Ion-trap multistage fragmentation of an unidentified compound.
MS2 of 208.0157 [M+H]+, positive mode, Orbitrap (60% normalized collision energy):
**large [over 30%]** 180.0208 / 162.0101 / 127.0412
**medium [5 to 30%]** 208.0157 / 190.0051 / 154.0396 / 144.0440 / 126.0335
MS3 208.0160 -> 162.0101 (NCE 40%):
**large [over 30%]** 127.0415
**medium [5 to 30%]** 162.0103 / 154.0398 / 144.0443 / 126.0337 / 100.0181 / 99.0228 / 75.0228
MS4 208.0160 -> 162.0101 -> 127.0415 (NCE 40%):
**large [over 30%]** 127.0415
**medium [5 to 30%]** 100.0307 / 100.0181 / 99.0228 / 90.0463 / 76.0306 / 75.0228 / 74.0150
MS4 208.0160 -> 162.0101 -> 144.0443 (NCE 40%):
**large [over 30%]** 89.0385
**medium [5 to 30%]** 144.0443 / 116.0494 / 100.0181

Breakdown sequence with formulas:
C10H7ClNO2+ -(CH2O2)-> C9H5ClN+ -(Cl)-> C9H5N+
FORMULA: C10H6ClNO2
SMILES: O=C(O)c1cc(Cl)cc2cccnc12
